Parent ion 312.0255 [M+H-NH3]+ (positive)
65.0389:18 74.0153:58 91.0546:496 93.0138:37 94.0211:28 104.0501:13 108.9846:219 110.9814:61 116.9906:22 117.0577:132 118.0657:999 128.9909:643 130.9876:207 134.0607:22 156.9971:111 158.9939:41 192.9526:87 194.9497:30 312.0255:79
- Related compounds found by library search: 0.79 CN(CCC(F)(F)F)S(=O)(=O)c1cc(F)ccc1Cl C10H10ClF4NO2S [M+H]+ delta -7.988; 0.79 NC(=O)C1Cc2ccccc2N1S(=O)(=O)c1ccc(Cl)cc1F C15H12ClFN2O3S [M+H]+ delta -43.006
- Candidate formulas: C14H14ClFN2O2S (-0.2 ppm), C10H13FO11 (+1.8 ppm), C9H14ClF5N2OS (+3.7 ppm), C12H13FN4O2S2 (-4.9 ppm), C8H12ClF2N6O2P (+9.7 ppm); 108 CHNOPSFCl formulas within 10 ppm
- Best-fit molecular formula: C14H14ClFN2O2S
- Fragmentation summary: 192.9526 C6H3ClFO2S+; 128.9909 C6H3ClF+; 118.0657 C8H8N+; 117.0577 C8H7N+; 91.0546 C7H7+
- Suggested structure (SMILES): c1(F)ccc(Cl)c(S(=O)(=O)NCC(N)c2ccccc2)c1
- Known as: N-(2-amino-2-phenylethyl)-2-chloro-5-fluorobenzene-1-sulfonamide
- Instrument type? Bruker timsTOF Pro 2
- CE: stepped 20/40/60 eV
- CCS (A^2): 160.2
